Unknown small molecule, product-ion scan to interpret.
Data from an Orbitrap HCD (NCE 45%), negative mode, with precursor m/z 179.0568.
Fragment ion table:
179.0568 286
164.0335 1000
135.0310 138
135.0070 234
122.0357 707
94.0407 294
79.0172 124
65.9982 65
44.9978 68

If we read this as [M-H]-, the neutral should be 179.0568 + 1.0073 = 180.0641 Da.
Accurate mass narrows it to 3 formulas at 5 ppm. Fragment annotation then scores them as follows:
C7H16OS2 -1.0 ppm, 0%
C7H8N4O2 -3.6 ppm, 100%
C6H12O6 +3.8 ppm, 3%
With C7H8N4O2, the peak at m/z 135.0070 becomes C5HN3O2-; with C6H12O6 it stays unassigned.
Note: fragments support C7H8N4O2 best. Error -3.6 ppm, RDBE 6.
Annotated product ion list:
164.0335 C6H4N4O2-, loss of a methyl radical (CH3)
135.0310 C5H3N4O-, loss of C2H4O
135.0070 C5HN3O2-, loss of C2H6N
Natural-product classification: Alkaloids; Pseudoalkaloids
Which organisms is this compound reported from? Paullinia cupana, Ilex paraguariensis and 13 more
Thus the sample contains theophylline (C7H8N4O2), drawn as Cn1c(=O)c2[nH]cnc2n(C)c1=O.
